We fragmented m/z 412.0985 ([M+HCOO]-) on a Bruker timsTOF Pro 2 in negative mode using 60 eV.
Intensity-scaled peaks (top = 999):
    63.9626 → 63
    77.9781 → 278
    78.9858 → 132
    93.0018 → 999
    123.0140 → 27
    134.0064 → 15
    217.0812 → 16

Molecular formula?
C16H21N3O3S2
Known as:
4-(1,3-benzothiazol-2-yl)-N-(2-methanesulfonylethyl)piperidine-1-carboxamide
Structure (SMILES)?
CS(=O)(=O)CCNC(=O)N1CCC(c2nc3ccccc3s2)CC1
